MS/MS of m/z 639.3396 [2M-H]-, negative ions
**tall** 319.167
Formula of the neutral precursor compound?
C17H24N2O4
MS2 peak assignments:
319.167 C17H23N2O4-
Instrument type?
Bruker timsTOF Pro 2
Collision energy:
20 eV
CCS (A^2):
248.2
